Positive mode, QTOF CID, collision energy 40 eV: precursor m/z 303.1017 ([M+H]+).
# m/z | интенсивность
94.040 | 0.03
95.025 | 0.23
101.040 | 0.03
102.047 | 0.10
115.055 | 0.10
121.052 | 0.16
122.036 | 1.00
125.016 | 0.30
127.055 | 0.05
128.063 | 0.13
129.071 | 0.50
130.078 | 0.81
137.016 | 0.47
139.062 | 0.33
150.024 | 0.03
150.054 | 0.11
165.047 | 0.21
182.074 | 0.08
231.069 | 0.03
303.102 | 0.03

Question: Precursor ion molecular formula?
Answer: C15H16ClN4O+
Question: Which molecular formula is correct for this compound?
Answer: C15H15ClN4O
Question: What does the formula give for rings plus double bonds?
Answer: 10
Question: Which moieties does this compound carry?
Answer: amide, aniline nitrogen, benzene ring, pyrimidine, aryl chloride
Question: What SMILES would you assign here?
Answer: Nc1ncncc1C(=O)NCC1(c2cccc(Cl)c2)CC1
